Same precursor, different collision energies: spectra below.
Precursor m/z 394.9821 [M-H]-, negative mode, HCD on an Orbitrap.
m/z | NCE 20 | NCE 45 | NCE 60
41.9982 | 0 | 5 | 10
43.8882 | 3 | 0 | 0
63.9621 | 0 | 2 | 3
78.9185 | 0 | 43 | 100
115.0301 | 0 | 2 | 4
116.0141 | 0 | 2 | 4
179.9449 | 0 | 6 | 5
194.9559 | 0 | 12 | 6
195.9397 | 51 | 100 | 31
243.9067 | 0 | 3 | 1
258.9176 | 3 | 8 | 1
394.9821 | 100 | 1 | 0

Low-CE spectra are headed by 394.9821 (C14H12BrN4O3S-); high-CE spectra are headed by 78.9185 (Br-).
Fragments	78.9185 Br-
Formula	C14H13BrN4O3S
Smiles	S(=O)(=O)(NC(=O)Cc1cnn(C)c1C)c1cc(Br)cc(C#N)c1
